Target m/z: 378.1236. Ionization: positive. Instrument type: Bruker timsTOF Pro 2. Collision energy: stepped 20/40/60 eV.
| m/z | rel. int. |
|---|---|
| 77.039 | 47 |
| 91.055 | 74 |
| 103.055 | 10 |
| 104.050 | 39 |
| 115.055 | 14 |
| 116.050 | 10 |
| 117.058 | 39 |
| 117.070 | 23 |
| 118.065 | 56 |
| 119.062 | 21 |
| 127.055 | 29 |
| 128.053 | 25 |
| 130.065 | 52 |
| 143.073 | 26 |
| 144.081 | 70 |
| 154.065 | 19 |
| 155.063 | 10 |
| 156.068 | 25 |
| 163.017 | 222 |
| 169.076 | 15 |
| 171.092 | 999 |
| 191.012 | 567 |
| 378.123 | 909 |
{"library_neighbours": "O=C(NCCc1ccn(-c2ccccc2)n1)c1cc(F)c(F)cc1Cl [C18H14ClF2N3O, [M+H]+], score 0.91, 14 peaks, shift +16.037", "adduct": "[M+H]+", "formula": "C19H15F4N3O", "precursor_ion": "C19H16F4N3O+", "fragments": "191.012 C8H3F4O+; 171.092 C11H11N2+; 163.017 C7H3F4+; 77.039 C6H5+", "diagnostic_ions": "77.039 = phenyl", "smiles": "O=C(NCCc1ccn(-c2ccccc2)n1)c1cccc(C(F)(F)F)c1F"}
